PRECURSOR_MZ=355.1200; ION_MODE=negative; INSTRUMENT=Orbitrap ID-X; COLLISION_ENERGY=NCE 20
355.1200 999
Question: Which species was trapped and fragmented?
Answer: [M-H]-
Question: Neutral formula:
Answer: C21H16N4O2
